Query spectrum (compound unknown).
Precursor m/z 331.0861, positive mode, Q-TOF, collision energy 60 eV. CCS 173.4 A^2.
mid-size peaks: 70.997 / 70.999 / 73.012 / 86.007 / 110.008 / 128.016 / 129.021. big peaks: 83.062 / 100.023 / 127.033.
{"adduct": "[M+H]+", "neutral_mass": "330.0787", "formula": "C15H14N4O3S", "rdbe": "11", "groups": "amide; benzene ring; thiazole", "smiles": "c1ccc(-c2noc(=O)n2Cc2csc(N(C)C(C)=O)n2)cc1"}
